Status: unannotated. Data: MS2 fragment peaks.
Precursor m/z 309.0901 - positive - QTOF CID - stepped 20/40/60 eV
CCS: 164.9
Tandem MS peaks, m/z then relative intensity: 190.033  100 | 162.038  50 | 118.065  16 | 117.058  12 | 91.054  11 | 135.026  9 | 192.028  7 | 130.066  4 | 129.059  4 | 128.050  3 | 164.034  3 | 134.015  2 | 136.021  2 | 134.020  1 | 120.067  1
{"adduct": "[M+H]+", "formula": "C14H16N2O4S", "smiles": "COC(=O)C(CO)NC(=O)c1cc(C)sc1-n1cccc1", "name": "methyl (2S)-3-hydroxy-2-{[5-methyl-2-(1H-pyrrol-1-yl)thiophen-3-yl]formamido}propanoate"}
